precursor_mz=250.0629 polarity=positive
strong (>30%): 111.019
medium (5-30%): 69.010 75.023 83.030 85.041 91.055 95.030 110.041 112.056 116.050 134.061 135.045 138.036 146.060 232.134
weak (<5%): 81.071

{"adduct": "[M+H]+", "neutral_mass": "249.0550", "formula": "C11H8FN3O3", "groups": "amide, benzene ring, aryl fluoride", "smiles": "O=C(Nc1cccc(F)c1)C(=O)Nc1ccon1", "instrument": "Bruker timsTOF Pro 2", "collision_energy": "stepped 20/40/60 eV", "ccs": "156.0"}
